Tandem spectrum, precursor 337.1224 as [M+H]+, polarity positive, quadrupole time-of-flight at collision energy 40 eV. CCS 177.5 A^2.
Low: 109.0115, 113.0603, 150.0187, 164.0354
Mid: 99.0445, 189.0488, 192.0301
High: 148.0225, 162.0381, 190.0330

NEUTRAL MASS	336.1144
PRECURSOR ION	C16H21N2O4S+
FRAGMENTS	190.0330 C10H8NOS+, 189.0488 C10H9N2S+, 162.0381 C9H8NS+, 148.0225 C8H6NS+, 113.0603 C6H9O2+, 99.0445 C5H7O2+
FORMULA	C16H20N2O4S
RDBE	8
GROUPS	carboxylic acid; amide; methoxy; benzene ring; thiazole
SMILES	COCC(C)(CC(=O)O)NC(=O)CCc1nc2ccccc2s1
